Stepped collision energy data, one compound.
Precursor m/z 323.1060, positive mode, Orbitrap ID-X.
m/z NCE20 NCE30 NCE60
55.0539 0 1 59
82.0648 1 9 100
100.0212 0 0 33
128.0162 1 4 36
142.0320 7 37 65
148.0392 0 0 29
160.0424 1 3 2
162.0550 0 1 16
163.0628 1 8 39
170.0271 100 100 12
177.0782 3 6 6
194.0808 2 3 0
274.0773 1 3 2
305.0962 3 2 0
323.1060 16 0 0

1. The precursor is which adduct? [M+H]+
2. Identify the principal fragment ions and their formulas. 170.0271 C7H8NO2S+, 163.0628 C9H9NO2+, 162.0550 C9H8NO2+, 148.0392 C8H6NO2+, 142.0320 C6H8NOS+, 128.0162 C5H6NOS+, 100.0212 C4H6NS+
3. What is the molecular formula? C15H18N2O4S
4. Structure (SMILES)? c1(SCC(=O)Nc2ccc(OC)c(OC)c2)nc(C)c(C)o1
5. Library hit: N-(3,4-dimethoxyphenyl)-2-[(4,5-dimethyl-1,3-oxazol-2-yl)sulfanyl]acetamide
